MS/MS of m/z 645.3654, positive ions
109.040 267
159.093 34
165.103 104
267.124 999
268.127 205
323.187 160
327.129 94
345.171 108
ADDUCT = [2M+H]+
FORMULA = C19H22N4O
FRAGMENTS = 323.187 C19H23N4O+, 267.124 C15H15N4O+, 109.040 C5H5N2O+
SMILES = Cc1c(C(=O)NC2(c3cccc(C#N)c3)CC2)cnn1C(C)(C)C
INSTRUMENT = Bruker timsTOF Pro 2
COLLISION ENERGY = 40 eV
CCS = 249.7
